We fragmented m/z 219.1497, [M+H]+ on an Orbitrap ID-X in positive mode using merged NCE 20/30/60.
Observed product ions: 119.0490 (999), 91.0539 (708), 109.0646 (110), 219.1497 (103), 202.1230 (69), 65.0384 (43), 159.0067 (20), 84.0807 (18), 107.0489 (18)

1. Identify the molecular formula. C13H18N2O
2. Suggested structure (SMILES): Cc1ccccc1C(=O)N1CCC(N)CC1
3. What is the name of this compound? 1-(2-METHYLBENZOYL)PIPERIDIN-4-AMINE
